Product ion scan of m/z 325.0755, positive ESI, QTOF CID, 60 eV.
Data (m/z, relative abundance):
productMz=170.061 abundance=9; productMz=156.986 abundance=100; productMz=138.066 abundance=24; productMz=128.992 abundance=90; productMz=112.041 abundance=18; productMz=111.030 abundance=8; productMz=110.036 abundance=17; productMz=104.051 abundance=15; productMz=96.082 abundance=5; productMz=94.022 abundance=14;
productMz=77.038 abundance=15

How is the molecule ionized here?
[M+H-H2O]+
Molecular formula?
C15H16ClFN2O4
Determine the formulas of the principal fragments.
156.986 C7H3ClFO+; 128.992 C6H3ClF+; 96.082 C6H10N+; 94.022 C6H3F+; 77.038 C6H5+
Substructure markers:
77.038 = phenyl
Present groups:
carboxylic acid, amide, benzene ring, piperidine, aryl fluoride, aryl chloride
Translate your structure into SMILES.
CNC(=O)C1CCC(C(=O)O)N(C(=O)c2cc(Cl)ccc2F)C1
